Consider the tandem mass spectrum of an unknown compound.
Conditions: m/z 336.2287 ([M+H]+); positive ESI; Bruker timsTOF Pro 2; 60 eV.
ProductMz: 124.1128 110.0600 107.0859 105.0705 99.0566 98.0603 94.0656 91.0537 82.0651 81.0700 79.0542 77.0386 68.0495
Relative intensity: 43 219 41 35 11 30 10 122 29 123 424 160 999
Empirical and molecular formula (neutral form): C18H29N3O3
Any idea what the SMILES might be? CCOC1CC(NC(=O)N(C)Cc2c(C)noc2C)C12CCCC2
